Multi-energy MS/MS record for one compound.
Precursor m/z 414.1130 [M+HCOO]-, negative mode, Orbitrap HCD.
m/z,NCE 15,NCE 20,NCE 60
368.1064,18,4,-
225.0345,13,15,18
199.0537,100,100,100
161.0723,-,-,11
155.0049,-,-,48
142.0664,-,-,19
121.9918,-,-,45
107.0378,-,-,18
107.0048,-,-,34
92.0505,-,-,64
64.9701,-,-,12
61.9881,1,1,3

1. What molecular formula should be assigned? C19H19N3O3S
2. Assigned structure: CCNS(=O)(=O)c1ccc(NC(=O)Nc2cccc3ccccc23)cc1
